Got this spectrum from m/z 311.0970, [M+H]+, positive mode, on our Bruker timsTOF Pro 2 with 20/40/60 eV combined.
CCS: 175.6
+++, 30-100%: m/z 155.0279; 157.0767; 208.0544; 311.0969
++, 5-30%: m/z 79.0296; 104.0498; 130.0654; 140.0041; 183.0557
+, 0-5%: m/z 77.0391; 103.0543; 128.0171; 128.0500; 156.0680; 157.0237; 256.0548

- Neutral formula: C16H14N4OS
- Propose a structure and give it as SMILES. CCc1csc(NC(=O)c2cnc(-c3ccccc3)nc2)n1
- Give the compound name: N-(4-ethyl-1,3-thiazol-2-yl)-2-phenylpyrimidine-5-carboxamide
